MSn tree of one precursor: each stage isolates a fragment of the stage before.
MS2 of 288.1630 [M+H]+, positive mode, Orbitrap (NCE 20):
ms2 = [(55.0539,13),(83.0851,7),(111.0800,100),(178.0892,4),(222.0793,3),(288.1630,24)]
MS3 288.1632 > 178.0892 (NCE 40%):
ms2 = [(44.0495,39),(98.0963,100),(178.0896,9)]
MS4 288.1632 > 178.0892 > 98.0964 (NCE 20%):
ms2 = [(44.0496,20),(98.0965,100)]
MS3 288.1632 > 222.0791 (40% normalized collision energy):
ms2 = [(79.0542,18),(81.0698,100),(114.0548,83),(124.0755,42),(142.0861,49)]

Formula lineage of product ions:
C14H26NO3S+ -(C7H10O)-> C7H16NO2S+ -(CH4O2S)-> C6H12N+
{"formula": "C14H25NO3S", "smiles": "CCCC1(C(=O)N2CCCC(S(C)(=O)=O)CC2)CC1"}
